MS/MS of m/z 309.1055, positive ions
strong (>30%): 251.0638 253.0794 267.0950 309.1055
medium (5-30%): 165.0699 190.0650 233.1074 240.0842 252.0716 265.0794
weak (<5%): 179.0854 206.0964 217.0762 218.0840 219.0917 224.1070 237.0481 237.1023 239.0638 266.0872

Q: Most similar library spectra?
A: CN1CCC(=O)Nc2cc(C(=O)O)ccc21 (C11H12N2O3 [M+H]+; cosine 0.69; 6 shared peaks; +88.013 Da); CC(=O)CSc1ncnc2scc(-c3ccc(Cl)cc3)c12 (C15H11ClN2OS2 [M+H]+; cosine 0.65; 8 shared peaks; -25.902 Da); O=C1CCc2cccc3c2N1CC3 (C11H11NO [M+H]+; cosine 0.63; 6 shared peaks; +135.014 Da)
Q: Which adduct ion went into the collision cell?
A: [M+H]+
Q: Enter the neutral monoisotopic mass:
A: 308.0983
Q: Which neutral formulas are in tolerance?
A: C18H16N2OS (-0.4 ppm), C8H14F2N8OS (+0.9 ppm), C12H21ClF4S (-2.1 ppm), C15H14F2N2O3 (+3.2 ppm); 24 CHNOPSFCl formulas within 5 ppm
Q: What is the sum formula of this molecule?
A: C18H16N2OS
Q: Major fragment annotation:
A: 267.0950 C16H15N2S+; 253.0794 C15H13N2S+; 251.0638 C15H11N2S+
Q: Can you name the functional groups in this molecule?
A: ketone; nitrile; thioether; benzene ring; pyridine
Q: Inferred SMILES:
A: CC(=O)CSc1nc2c(c(-c3ccccc3)c1C#N)CCC2
Q: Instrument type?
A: Orbitrap ID-X, MSn scans merged into one pseudo-MS2
Q: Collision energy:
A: NCE 20/40/45/60 merged
